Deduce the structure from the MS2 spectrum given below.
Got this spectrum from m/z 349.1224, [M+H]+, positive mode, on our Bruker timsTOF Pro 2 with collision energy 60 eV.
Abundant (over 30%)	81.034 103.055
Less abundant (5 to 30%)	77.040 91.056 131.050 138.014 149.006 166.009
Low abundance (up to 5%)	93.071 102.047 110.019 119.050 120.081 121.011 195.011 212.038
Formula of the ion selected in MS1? C17H21N2O4S+. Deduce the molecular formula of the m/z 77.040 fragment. C6H5+. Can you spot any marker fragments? 77.040 = phenyl. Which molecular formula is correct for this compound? C17H20N2O4S. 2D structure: Cc1cc(C)c(S(N)(=O)=O)cc1C(=O)N(Cc1ccco1)C1CC1. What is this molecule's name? N-cyclopropyl-N-[(furan-2-yl)methyl]-2,4-dimethyl-5-sulfamoylbenzamide.
